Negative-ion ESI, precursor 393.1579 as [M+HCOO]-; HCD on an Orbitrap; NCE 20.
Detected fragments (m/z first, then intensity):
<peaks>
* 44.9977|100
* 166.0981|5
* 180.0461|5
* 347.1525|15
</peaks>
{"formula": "C17H21FN4O3", "neutral_losses": "CH2O2 (formic acid from the adduct) to 347.1525", "smiles": "Cn1cc(C2CN(C(=O)NCc3ccc(CO)c(F)c3)CCO2)cn1"}
